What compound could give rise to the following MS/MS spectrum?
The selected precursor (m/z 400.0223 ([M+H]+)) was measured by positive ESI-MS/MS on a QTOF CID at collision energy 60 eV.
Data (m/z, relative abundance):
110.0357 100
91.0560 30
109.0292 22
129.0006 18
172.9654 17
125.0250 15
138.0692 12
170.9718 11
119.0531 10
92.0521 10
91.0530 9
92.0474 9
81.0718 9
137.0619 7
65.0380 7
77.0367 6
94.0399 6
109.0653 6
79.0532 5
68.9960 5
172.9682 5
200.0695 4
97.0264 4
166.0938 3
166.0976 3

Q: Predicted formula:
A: C16H18BrNO4S
Q: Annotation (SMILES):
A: CCOc1ccc(OCC)c(S(=O)(=O)Nc2ccc(Br)cc2)c1
